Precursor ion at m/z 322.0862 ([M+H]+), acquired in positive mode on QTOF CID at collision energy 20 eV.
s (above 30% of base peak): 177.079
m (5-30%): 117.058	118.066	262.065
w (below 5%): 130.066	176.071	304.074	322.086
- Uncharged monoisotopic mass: 321.0783
- Which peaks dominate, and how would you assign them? 262.065 C12H12N3O2S+, 177.079 C10H11NO2+, 118.066 C8H8N+, 117.058 C8H7N+
- Give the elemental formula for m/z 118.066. C8H8N+
- Precursor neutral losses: C2H4O2 (acetic acid) to 262.065
- What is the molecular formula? C14H15N3O4S
- Note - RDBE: 9
- Any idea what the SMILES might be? Cn1ccc(S(=O)(=O)N2CC(CC(=O)O)c3ccccc32)n1
